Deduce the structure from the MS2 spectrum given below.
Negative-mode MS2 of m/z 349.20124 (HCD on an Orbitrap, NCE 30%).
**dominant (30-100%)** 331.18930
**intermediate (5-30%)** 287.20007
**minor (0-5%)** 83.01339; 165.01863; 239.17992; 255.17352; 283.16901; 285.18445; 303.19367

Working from [M-H]-: M = 349.20124 + 1.0073 = 350.2085 Da.
At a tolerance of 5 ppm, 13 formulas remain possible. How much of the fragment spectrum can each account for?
C15H31ClN4O3 +0.1 ppm, 97%
C14H31N4O4P +0.6 ppm, 98%
C13H27FN6O4 +2.1 ppm, 91%
C20H30O5 -2.3 ppm, 98%
C13H30N6O3S -4.3 ppm, 97%
Equal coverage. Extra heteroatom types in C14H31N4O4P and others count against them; C20H30O5 stands (-2.3 ppm, RDBE 6).
Fragment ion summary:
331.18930 C20H27O4-, loss of water (H2O)
287.20007 C19H27O2-, loss of CH2O3
255.17352 C18H23O-, loss of C2H6O4
83.01339 C4H3O2-, loss of C16H26O3
Each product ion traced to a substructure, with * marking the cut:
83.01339 *C1=CCOC1=O
Anyone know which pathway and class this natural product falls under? Terpenoids; Diterpenoids
So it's C=C1CCC2C(C)(CO)C(O)CCC2(C)C1CC(O)C1=CCOC1=O, which fits C20H30O5.
